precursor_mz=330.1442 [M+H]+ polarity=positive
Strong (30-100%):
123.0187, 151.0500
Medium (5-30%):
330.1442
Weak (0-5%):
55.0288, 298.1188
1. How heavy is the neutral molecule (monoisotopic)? 329.1376
2. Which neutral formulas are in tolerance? C15H21F2N3OS (-1.3 ppm), C17H19N3O4 (-1.9 ppm), C10H16FN9O3 (+2.8 ppm), C16H22F2NO2P (+4.0 ppm); 23 CHNOPSFCl formulas within 5 ppm
3. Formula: C17H19N3O4
4. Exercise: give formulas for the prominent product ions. 151.0500 C7H7N2O2+; 123.0187 C5H3N2O2+; 55.0288 C2H3N2+
5. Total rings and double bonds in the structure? 10
6. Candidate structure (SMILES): COC(=O)C(Cc1ccccc1)NC(=O)c1cnn2c1OCCC2
7. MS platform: Orbitrap ID-X
8. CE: merged NCE 15/20/60
